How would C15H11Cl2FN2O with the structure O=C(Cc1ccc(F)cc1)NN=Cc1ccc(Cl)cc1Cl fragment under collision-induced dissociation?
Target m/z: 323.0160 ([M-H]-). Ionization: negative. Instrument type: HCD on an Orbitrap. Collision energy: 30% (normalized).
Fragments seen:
323.0150 (43, C15H10Cl2FN2O-), 186.9825 (54), 158.9764 (58), 151.0061 (100, C7H4ClN2-), 135.0244 (77), 134.0404 (17), 41.9980 (12, CNO-)
